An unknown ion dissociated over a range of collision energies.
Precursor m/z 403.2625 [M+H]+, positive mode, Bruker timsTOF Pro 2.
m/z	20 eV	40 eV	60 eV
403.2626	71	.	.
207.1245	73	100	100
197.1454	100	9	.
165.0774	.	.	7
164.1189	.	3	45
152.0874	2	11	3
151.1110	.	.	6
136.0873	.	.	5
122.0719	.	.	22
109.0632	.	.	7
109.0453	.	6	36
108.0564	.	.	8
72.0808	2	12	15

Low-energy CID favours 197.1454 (C11H18FN2+), whereas high-energy CID favours 207.1245 (C10H15N4O+).
1. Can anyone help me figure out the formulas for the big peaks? 207.1245 C10H15N4O+; 197.1454 C11H18FN2+; 152.0874 C9H11FN+; 109.0453 C7H6F+; 72.0808 C4H10N+
2. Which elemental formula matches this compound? C21H31FN6O
3. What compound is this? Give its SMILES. C1CCCc2nnc(CCNC(=O)N(CCN(C)C)Cc3ccc(F)cc3)n2C1
